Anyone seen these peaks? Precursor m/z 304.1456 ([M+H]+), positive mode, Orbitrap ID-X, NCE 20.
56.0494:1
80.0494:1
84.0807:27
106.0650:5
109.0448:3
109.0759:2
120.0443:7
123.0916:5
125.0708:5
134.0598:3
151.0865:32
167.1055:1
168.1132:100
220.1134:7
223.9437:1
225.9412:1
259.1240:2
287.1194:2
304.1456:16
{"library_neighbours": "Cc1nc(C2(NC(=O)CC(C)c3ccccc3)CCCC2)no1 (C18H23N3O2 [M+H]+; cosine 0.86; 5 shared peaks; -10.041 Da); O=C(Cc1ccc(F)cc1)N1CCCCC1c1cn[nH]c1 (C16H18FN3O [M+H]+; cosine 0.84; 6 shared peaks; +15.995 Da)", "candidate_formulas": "C16H18FN3O2 (+0.1 ppm), C13H22ClF4N (+2.1 ppm), C10H24Cl2FN5 (-3.2 ppm); 14 CHNOPSFCl formulas within 5 ppm", "formula": "C16H18FN3O2", "groups": "amide; benzene ring; piperidine; aryl fluoride", "smiles": "Nc1cc(C2CCN(C(=O)Cc3cccc(F)c3)CC2)no1", "name": "1-[4-(5-AMINO-1,2-OXAZOL-3-YL)PIPERIDIN-1-YL]-2-(3-FLUOROPHENYL)ETHAN-1-ONE"}
